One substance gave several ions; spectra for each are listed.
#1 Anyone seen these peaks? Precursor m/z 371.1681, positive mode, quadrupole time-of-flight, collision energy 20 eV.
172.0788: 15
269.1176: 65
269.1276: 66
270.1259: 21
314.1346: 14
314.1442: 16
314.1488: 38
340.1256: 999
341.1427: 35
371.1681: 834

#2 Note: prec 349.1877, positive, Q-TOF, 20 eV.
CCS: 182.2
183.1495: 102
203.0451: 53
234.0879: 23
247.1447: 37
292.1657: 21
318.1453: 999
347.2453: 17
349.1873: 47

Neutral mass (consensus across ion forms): 348.1789 from 371.1681 as [M+Na]+; 348.1804 from 349.1877 as [M+H]+
FORMULA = C17H24N4O4
FRAGMENTS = from the [M+H]+ precursor, 318.1453 C16H20N3O4+; 247.1447 C14H19N2O2+; 203.0451 C10H7N2O3+
SMILES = C1CN(C(=O)c2cccc(NCC(=O)NC(=O)NC)c2)CCC1CO
